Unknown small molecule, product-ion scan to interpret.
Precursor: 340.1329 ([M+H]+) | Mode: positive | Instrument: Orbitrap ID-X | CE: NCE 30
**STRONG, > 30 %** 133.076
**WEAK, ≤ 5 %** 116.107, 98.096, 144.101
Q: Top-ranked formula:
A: C15H21N3O4S
Q: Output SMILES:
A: CC1CN(C(=O)CN2c3ccccc3N(C)S2(=O)=O)CC(C)O1
